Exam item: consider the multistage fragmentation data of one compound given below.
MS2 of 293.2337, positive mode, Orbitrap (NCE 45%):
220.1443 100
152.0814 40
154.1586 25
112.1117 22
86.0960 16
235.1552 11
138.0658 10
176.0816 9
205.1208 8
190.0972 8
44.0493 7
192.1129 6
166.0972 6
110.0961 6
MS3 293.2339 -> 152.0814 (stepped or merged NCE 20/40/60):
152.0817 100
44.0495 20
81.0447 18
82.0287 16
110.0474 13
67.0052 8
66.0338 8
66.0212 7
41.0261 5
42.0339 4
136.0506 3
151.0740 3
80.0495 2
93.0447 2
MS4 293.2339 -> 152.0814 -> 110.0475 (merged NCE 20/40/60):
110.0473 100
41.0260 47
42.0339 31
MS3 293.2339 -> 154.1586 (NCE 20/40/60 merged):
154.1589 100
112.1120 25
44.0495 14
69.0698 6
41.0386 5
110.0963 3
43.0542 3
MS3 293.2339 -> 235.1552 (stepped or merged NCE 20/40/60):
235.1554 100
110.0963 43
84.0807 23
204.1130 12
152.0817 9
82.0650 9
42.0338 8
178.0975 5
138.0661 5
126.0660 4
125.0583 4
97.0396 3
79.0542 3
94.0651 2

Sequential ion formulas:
C16H29N4O+ -(C9H19N)-> C7H10N3O+ -(C2H4N)-> C5H6N2O+
C16H29N4O+ -(C6H9N3O)-> C10H20N+
C16H29N4O+ -(C4H10)-> C12H19N4O+
Adduct	[M+H]+
Formula	C16H28N4O
Smiles	COc1c(C)ncnc1N1CCC(CN(C)C(C)C)CC1
